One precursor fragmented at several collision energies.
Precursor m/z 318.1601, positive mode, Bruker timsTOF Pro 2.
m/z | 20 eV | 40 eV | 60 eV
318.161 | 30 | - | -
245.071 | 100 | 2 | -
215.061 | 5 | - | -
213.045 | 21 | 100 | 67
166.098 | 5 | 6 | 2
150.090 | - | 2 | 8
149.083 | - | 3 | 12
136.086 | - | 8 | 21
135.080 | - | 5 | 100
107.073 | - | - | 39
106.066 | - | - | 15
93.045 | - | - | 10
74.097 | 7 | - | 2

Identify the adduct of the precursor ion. [M+H]+
Which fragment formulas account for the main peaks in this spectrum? 245.071 C8H13N4O3S+; 213.045 C7H9N4O2S+; 149.083 C7H9N4+
What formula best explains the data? C12H23N5O3S
Propose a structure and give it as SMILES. COCc1nc2n(n1)CCCC2NS(=O)(=O)N(C)C(C)C
Record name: {[2-(methoxymethyl)-5H,6H,7H,8H-[1,2,4]triazolo[1,5-a]pyridin-8-yl]sulfamoyl}(methyl)(propan-2-yl)amine
